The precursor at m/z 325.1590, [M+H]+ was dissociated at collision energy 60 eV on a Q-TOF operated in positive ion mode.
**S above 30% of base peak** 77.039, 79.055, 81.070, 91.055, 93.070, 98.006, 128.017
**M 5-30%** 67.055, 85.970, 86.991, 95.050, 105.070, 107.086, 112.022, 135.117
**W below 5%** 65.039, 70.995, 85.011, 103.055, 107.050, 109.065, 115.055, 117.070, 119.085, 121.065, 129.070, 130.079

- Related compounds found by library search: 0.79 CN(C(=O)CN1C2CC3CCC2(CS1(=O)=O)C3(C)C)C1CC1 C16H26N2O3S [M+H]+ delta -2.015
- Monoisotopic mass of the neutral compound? 324.1508
- Candidate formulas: C16H22ClFN4 (+0.1 ppm), C13H25FN2O4S (-0.6 ppm), C9H24N8OS2 (+0.8 ppm), C16H24N2O3S (+3.0 ppm), C12H24N2O8 (-4.8 ppm); 39 CHNOPSFCl formulas within 10 ppm
- What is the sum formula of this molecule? C16H24N2O3S
- Assign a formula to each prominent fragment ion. 128.017 C5H6NOS+; 93.070 C7H9+; 91.055 C7H7+; 79.055 C6H7+; 77.039 C6H5+
- Putative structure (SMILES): O=C(NCc1nc(CO)cs1)C1CC(O)(C2CCCCC2)C1
